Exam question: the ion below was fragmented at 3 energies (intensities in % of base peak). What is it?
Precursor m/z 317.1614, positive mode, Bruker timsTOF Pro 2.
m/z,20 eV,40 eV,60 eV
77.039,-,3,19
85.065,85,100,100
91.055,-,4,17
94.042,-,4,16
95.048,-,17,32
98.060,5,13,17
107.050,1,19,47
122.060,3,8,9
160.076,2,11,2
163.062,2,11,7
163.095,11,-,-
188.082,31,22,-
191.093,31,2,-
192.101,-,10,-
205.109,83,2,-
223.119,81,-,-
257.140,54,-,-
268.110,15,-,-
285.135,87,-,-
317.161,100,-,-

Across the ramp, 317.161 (C16H21N4O3+) is the base peak at the low end and 85.065 (C5H9O+) at the high end.
- Note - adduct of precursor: [M+H]+
- What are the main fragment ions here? 285.135 C15H17N4O2+, 268.110 C15H14N3O2+, 257.140 C14H17N4O+, 223.119 C10H15N4O2+, 205.109 C10H13N4O+, 191.093 C9H11N4O+, 188.082 C10H10N3O+, 163.062 C7H7N4O+
- Anyone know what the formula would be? C16H20N4O3
- 2D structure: COC1(C(=O)NCc2nc(COc3ccccc3)n[nH]2)CCC1
- Which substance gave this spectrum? 1-methoxy-N-{[3-(phenoxymethyl)-1H-1,2,4-triazol-5-yl]methyl}cyclobutane-1-carboxamide
